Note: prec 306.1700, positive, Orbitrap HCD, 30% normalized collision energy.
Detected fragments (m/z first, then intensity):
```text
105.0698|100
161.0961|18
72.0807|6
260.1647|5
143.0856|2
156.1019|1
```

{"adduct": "[M+H]+", "neutral_mass": "305.1627", "precursor_ion": "C17H24NO4+", "neutral_losses": "CH2O2 (formic acid (or H2O + CO)) to 260.1647", "formula": "C17H23NO4", "rdbe": "7", "groups": "carboxylic acid, amide, benzene ring", "smiles": "c1cc(CN(CCC)C(=O)C2CCC(C(=O)O)O2)ccc1C"}
